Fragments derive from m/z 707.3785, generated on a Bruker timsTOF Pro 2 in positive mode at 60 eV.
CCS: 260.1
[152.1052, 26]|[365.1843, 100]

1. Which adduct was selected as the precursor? [2M+Na]+
2. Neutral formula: C20H26N2O3
3. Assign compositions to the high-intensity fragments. 365.1843 C20H26N2NaO3+, 152.1052 C7H15NNaO+
4. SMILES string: COc1ccc2cc(CNC(=O)N(CCCCO)C3CC3)ccc2c1
